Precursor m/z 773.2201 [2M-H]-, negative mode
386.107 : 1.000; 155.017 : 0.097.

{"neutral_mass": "387.1140", "formula": "C20H21NO5S", "smiles": "Cc1ccc(S(=O)(=O)Cc2ccc(C(=O)N3CCCC3C(=O)O)cc2)cc1", "instrument": "Bruker timsTOF Pro 2", "collision_energy": "40 eV", "ccs": "259.2"}
